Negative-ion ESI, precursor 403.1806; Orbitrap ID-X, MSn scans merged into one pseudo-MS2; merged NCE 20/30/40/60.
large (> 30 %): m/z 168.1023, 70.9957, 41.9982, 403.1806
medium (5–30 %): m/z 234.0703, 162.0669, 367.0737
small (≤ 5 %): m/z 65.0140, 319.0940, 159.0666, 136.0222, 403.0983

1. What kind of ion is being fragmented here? [M-H]-
2. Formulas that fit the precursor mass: C20H28N4O3S (-0.8 ppm), C16H32F3N2O2PS (+1.1 ppm), C18H22F2N8O (-1.5 ppm), C17H26F2N4O5 (+1.9 ppm); 58 CHNOPSFCl formulas within 5 ppm
3. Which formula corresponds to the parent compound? C20H28N4O3S
4. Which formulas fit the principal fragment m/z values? 234.0703 C11H12N3OS-, 168.1023 C9H14NO2-, 41.9982 CNO-
5. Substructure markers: 41.9982 = cyanate
6. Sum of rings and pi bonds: 9
7. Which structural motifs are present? amide, alcohol, thiazole
8. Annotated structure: Cc1nc(-c2c(C)c(C)nn(C)c2=O)sc1C(=O)NCC(O)C1CCCCC1
